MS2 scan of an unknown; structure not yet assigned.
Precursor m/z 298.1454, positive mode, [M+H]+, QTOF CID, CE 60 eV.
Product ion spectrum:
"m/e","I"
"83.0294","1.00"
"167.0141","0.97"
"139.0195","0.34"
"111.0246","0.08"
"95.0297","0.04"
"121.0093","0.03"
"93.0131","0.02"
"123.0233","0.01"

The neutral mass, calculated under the [M+H]+ assumption, is 298.1454 - 1.0073 = 297.1381 Da.
There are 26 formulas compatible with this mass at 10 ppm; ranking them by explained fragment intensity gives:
C15H20FNO4 +1.6 ppm, 99%
C8H20FN7O2S -0.7 ppm, 93%
C13H22F3NOS +2.4 ppm, 79%
Formula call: C15H20FNO4 | +1.6 ppm | RDBE 6
Working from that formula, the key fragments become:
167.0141 C8H4FO3+, loss of C7H17NO
139.0195 C7H4FO2+, loss of C8H17NO2
121.0093 C7H2FO+, loss of C8H19NO3
111.0246 C6H4FO+, loss of C9H17NO3
95.0297 C6H4F+, loss of C9H17NO4
The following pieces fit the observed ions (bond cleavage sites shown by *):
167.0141 *C(=O)c1ccc(C(=O)O)cc1F
139.0195 *c1ccc(C(=O)O)cc1F
95.0297 *c1ccc(*)c(F)c1
It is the C15H20FNO4 compound drawn as COC(CNC(=O)c1ccc(C(=O)O)cc1F)C(C)(C)C.
